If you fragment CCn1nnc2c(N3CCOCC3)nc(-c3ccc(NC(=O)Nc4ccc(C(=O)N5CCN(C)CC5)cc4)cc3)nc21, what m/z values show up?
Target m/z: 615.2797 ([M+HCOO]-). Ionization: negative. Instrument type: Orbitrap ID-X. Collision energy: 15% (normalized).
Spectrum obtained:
218.129:445[C12H16N3O-] 324.157:999 569.274:77[C29H33N10O3-]
